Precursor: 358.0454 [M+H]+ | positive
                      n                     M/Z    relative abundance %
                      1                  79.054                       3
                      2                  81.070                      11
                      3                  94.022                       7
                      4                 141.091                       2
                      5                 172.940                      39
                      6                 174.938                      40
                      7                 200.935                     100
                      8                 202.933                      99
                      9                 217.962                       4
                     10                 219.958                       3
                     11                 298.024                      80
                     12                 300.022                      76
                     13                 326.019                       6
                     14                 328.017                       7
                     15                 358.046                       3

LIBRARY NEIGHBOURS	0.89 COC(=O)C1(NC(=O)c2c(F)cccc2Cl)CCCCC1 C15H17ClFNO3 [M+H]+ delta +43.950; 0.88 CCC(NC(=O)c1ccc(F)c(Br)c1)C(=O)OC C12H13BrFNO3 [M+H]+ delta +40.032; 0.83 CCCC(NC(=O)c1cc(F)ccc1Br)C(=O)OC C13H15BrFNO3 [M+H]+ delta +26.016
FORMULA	C15H17BrFNO3
FRAGMENTS	298.024 C13H14BrFNO+, 200.935 C7H3BrFO+, 172.940 C6H3BrF+
SMILES	COC(=O)C1(NC(=O)c2cc(F)cc(Br)c2)CCCCC1
INSTRUMENT	Bruker timsTOF Pro 2
COLLISION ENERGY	stepped 20/40/60 eV
CCS	171.3
